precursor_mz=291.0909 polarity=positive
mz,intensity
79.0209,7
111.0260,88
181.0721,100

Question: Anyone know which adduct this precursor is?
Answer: [M+H]+
Question: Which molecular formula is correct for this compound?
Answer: C13H14N4O2S
Question: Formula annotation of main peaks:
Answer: 181.0721 C7H9N4O2+, 111.0260 C6H7S+
Question: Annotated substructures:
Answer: nitrile; thiophene; pyrimidine
Question: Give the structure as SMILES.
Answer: Cn1c(NC(C)c2ccsc2)c(C#N)c(=O)n(C)c1=O
Question: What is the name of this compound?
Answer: 1,3-dimethyl-2,4-dioxo-6-{[1-(thiophen-3-yl)ethyl]amino}-1,2,3,4-tetrahydropyrimidine-5-carbonitrile
Question: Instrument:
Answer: Orbitrap ID-X
Question: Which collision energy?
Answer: NCE 20%
